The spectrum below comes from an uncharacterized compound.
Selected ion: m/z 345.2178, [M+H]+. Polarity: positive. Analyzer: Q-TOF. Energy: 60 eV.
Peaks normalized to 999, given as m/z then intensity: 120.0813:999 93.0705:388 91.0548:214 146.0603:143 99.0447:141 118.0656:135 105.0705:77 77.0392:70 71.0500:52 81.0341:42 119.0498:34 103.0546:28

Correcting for [M+H]+, the parent compound comes out at 345.2178 - 1.0073 = 344.2105 Da.
Only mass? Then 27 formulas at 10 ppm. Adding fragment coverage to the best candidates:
C20H28N2O3 +1.5 ppm, 100%
C14H29N6O2P +4.5 ppm, 94%
C16H24N8O +9.3 ppm, 94%
Going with C20H28N2O3 here - most fragments fit it, +1.5 ppm off, RDBE 8.
Explained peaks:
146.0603 C9H8NO+, loss of C11H21NO2
120.0813 C8H10N+, loss of C12H19NO3
99.0447 C5H7O2+, loss of C15H22N2O
93.0705 C7H9+, loss of C13H20N2O3
91.0548 C7H7+, loss of C13H22N2O3; benzyl/tropylium
Which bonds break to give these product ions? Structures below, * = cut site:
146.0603 *Cc1ccccc1CNC(*)=O
120.0813 *Cc1ccccc1CN*
99.0447 *C1CC(C(=O)O)C1
Conclusion: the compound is CC1CCCCN1Cc1ccccc1CNC(=O)C1CC(C(=O)O)C1, formula C20H28N2O3.
